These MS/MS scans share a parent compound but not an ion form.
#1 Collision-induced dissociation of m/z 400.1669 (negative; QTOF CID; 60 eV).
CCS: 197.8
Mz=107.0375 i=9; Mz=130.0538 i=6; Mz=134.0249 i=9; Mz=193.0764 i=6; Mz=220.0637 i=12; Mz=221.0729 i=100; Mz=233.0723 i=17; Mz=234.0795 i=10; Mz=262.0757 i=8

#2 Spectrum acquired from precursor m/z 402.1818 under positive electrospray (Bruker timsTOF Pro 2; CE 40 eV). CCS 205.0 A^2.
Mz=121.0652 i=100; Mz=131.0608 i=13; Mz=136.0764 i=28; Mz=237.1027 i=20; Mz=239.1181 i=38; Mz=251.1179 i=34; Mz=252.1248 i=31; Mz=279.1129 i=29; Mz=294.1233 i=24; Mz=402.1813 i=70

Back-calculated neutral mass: 401.1742 from 400.1669 as [M-H]-; 401.1745 from 402.1818 as [M+H]+.
Q: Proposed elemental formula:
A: C24H23N3O3
Q: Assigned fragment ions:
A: from the [M-H]- precursor, 234.0795 C15H10N2O-, 233.0723 C15H9N2O-, 221.0729 C14H9N2O-, 220.0637 C14H8N2O-, 107.0375 C6H5NO-
Q: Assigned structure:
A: COc1ccc(Cc2nc3ccccc3n2CC(=O)Nc2ccccc2OC)cc1
